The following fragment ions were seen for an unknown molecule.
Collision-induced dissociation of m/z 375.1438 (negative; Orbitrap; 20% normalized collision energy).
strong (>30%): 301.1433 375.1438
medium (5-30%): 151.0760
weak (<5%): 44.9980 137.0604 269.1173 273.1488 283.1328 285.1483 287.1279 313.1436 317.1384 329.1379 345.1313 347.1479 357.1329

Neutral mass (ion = [M-H]-): 375.1438 + 1.0073 = 376.1511 Da.
5 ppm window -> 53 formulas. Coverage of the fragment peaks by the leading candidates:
C14H25N4O6P -0.3 ppm, 98%
C15H25ClN4O5 -0.7 ppm, 98%
C13H21FN6O6 +1.1 ppm, 98%
C11H23F3N6O3S +1.7 ppm, 98%
C20H24O7 -3.0 ppm, 99%
Formula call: C20H24O7 | -3.0 ppm | RDBE 9
Observed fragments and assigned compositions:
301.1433 C18H21O4-, loss of C2H2O3
151.0760 C9H11O2-, loss of C11H12O5
Natural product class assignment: Terpenoids / Triterpenoids
The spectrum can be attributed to Ailanthone, C20H24O7, C=C1C(O)C2(O)OCC34C(CC5C(C)=CC(=O)C(O)C5(C)C23)OC(=O)CC14.
